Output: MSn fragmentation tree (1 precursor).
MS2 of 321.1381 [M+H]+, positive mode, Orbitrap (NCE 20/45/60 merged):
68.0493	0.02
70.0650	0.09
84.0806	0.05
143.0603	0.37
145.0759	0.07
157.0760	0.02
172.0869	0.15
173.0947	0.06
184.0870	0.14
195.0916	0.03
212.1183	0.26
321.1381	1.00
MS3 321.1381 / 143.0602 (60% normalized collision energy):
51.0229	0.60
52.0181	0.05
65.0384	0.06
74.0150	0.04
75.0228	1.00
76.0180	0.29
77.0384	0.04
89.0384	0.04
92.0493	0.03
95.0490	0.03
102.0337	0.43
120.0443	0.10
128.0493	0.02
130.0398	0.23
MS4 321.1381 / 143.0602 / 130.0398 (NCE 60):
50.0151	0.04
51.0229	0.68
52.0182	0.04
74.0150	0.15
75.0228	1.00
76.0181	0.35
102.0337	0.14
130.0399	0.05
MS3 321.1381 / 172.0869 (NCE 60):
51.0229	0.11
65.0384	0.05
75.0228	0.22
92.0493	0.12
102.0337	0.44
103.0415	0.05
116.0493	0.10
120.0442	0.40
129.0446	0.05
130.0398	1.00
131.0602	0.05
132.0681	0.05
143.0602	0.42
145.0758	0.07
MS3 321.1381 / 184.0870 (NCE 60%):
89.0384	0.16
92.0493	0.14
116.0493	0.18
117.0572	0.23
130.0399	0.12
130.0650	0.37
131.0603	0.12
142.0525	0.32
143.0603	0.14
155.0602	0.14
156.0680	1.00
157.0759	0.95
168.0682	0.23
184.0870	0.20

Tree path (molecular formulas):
C15H21N4O2S+, minus C6H14N2O2S gives C9H7N2+
C15H21N4O2S+, minus C5H11NO2S gives C10H10N3+
C15H21N4O2S+, minus C4H11NO2S gives C11H10N3+
Formula: C15H20N4O2S
Smiles: Cc1nc2ccccc2nc1N1CCC(N(C)S(C)(=O)=O)C1
Name: N-methyl-N-[1-(3-methylquinoxalin-2-yl)pyrrolidin-3-yl]methanesulfonamide
